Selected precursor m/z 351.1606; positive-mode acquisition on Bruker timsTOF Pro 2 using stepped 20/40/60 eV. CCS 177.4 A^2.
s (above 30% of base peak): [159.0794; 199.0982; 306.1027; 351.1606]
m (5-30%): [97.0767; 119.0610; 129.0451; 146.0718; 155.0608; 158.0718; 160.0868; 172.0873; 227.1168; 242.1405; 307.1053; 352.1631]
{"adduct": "[M+H]+", "formula": "C15H22N6O2S", "smiles": "CN(C)S(=O)(=O)N1CCN(Cc2nc(N)c3ccccc3n2)CC1", "name": "4-[(4-aminoquinazolin-2-yl)methyl]-N,N-dimethylpiperazine-1-sulfonamide"}
